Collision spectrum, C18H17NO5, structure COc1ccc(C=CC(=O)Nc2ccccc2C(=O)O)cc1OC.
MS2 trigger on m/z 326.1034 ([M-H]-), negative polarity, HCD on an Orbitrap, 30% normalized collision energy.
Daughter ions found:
mz,intensity,formula
41.9980,5,CNO-
92.0499,7,C6H6N-
116.0500,3,C8H6N-
123.0444,5,C7H7O2-
144.0447,35,C9H6NO-
148.0395,3,C8H6NO2-
204.0808,2,C15H10N-
238.0862,16,C15H12NO2-
239.0940,9,
251.0579,6,C15H9NO3-
252.0656,8,C15H10NO3-
254.1175,13,C16H16NO2-
266.0811,100,C16H12NO3-
267.0889,11,C16H13NO3-
282.1124,70,C17H16NO3-
326.1021,10,C18H16NO5-
